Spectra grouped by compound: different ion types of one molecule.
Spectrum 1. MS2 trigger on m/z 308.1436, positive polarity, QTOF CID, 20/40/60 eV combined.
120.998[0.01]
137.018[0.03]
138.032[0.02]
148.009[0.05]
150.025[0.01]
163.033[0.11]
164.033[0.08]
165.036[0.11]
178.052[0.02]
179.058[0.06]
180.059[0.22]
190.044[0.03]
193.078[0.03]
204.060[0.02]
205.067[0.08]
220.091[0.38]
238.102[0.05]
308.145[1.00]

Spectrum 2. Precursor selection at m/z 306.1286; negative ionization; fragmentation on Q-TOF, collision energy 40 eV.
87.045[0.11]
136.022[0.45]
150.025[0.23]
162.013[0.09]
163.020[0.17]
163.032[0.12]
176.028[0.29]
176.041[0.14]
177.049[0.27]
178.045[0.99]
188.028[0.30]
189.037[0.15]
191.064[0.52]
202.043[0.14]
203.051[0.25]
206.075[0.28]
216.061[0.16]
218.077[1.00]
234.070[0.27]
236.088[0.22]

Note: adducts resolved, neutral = 307.1363 from 308.1436 as [M+H]+; 307.1359 from 306.1286 as [M-H]-.
{"formula": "C15H21N3O2S", "fragments": "from the [M+H]+ precursor, 238.102 C11H16N3OS+; 220.091 C11H14N3S+; 180.059 C8H10N3S+; 163.033 C8H7N2S+; 148.009 C7H4N2S+", "smiles": "CCc1cc2c(NC(C)COC3CCOC3)ncnc2s1"}
